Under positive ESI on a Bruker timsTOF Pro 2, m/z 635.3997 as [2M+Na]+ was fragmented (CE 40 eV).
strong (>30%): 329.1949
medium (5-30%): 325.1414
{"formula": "C16H26N4O2", "precursor_ion": "C32H52N8NaO4+"}
